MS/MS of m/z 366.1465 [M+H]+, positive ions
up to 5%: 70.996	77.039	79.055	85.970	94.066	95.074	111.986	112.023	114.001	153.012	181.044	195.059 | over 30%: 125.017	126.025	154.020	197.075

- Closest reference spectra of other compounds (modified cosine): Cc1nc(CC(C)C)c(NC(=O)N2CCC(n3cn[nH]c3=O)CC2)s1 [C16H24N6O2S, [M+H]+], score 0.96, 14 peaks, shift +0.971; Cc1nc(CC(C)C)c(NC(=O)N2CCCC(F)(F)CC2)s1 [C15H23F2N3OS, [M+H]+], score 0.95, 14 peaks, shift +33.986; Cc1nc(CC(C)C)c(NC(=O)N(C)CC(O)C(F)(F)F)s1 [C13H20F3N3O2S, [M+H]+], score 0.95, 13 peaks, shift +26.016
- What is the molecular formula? C15H22F3N3O2S
- Please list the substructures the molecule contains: urea; morpholine; thiazole; trifluoromethyl
- Compound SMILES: Cc1nc(CC(C)C)c(NC(=O)N2CCOC(C(F)(F)F)C2C)s1
- Which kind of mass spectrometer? Bruker timsTOF Pro 2
- Collision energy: 60 eV
- Collision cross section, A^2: 183.7
